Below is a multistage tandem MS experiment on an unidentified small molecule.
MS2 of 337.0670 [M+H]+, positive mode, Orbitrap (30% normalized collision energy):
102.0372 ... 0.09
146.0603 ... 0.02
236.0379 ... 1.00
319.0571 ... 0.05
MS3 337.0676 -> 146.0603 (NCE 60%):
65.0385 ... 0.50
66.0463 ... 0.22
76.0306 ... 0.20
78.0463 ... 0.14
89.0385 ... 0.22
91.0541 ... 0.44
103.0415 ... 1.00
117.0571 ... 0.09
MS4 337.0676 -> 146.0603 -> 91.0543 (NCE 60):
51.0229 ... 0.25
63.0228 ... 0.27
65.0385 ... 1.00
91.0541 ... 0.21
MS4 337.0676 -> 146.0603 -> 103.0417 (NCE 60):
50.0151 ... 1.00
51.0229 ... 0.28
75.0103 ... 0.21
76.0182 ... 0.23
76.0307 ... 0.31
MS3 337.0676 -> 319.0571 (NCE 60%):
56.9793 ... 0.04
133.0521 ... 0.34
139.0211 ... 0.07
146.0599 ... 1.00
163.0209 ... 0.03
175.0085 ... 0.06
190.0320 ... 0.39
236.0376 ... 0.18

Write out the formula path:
C15H17N2O3S2+ -(H2O)-> C15H15N2O2S2+
{"formula": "C15H16N2O3S2", "smiles": "COc1ccc(-c2nc(C(=O)N3CC[S+]([O-])CC3)cs2)cc1"}
